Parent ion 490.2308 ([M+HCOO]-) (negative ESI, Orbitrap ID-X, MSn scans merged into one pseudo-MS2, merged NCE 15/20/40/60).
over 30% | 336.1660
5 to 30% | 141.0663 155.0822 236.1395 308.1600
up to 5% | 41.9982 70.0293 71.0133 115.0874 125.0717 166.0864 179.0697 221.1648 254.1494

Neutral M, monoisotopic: 445.2325
Identify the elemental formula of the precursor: C23H32N5O7-
Annotate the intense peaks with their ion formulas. 308.1600 C15H22N3O4-; 236.1395 C12H18N3O2-; 155.0822 C7H11N2O2-; 141.0663 C6H9N2O2-; 41.9982 CNO-
Annotation, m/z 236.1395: C12H18N3O2-
m/z 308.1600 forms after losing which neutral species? C8H10N2O3
Characteristic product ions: 41.9982 = cyanate
Elemental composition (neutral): C22H31N5O5
What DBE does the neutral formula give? 10
Contained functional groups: amide; ketone; carbamate; benzene ring
State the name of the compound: Z-Lvg-chn2
Report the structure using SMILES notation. CC(C)CC(NC(=O)OCc1ccccc1)C(=O)NC(C(=O)NCC(=O)C=[N+]=[N-])C(C)C
